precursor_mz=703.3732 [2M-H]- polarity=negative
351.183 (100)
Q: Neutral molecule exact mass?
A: 352.1899
Q: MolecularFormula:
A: C20H24N4O2
Q: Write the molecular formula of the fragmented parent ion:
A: C40H47N8O4-
Q: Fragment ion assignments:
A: 351.183 C20H23N4O2-
Q: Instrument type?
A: Bruker timsTOF Pro 2
Q: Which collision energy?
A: 20 eV
Q: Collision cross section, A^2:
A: 274.4
